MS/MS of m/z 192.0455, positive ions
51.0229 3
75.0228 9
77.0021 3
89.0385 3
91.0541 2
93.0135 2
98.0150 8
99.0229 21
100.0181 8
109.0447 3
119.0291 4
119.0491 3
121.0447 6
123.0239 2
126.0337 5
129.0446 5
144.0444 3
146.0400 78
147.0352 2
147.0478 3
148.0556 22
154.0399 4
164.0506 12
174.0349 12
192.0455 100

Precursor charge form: [M+H]+. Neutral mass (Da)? 191.0383. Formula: C10H6FNO2. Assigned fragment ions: 174.0349 C10H5FNO+; 164.0506 C9H7FNO+; 148.0556 C9H7FN+; 146.0400 C9H5FN+; 126.0337 C9H4N+. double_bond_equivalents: 8. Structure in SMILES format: O=C(O)c1ccc(F)c2ccncc12. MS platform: Orbitrap ID-X, MSn scans merged into one pseudo-MS2. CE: NCE 20/40/60 merged.
